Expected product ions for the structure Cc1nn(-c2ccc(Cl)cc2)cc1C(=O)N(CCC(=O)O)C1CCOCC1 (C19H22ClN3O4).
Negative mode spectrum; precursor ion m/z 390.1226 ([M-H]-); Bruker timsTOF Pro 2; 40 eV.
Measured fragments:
minor (0-5%): [277.074]
moderate (5-30%): [318.101 [C16H17ClN3O2-]	150.011]
major (30-100%): [191.038 [C10H8ClN2-]]
